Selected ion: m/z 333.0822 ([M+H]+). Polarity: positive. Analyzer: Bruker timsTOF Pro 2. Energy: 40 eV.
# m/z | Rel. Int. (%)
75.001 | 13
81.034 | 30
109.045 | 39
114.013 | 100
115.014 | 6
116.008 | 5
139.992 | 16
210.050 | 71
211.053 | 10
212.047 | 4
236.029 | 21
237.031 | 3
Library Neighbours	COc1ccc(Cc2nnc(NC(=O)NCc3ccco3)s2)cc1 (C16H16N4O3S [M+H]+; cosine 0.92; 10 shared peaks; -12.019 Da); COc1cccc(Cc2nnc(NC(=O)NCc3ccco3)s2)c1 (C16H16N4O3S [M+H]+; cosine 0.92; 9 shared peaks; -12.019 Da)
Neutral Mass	332.0743
Formula	C15H13FN4O2S
Fragments	210.050 C9H9FN3S+; 114.013 C3H4N3S+; 109.045 C7H6F+
Diagnostic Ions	109.045 = fluorobenzyl
Groups	urea, benzene ring, furan, aryl fluoride
Smiles	O=C(NCc1ccco1)Nc1nnc(Cc2ccc(F)cc2)s1
